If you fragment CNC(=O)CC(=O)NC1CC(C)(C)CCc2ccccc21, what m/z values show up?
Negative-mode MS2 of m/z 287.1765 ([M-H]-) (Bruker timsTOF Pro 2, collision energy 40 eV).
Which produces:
[
72.045[100] (C3H6NO-),
80.051[26],
230.151[8]
]
